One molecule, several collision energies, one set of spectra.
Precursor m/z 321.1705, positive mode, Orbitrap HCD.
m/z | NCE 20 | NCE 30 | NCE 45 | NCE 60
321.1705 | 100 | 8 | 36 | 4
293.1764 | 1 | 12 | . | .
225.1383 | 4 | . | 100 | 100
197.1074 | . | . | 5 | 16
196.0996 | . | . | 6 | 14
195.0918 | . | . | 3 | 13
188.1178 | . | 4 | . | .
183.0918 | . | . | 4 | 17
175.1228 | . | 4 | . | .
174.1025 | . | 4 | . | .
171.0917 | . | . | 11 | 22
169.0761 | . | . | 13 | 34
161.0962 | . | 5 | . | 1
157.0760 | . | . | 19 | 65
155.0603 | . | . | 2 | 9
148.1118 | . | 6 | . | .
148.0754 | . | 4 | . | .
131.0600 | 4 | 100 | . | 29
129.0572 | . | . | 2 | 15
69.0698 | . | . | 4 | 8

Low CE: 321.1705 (C19H21N4O+) most intense. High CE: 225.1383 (C15H17N2+) most intense.
Question: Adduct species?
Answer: [M+H]+
Question: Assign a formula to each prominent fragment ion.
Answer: 293.1764 C18H21N4+; 225.1383 C15H17N2+; 197.1074 C13H13N2+; 196.0996 C13H12N2+; 195.0918 C13H11N2+; 183.0918 C12H11N2+; 171.0917 C11H11N2+; 169.0761 C11H9N2+
Question: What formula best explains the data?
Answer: C19H20N4O
Question: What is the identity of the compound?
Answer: 4-{4-[(pyrazin-2-yloxy)methyl]piperidin-1-yl}quinoline
Question: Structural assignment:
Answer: c1ccc2c(N3CCC(COc4cnccn4)CC3)ccnc2c1
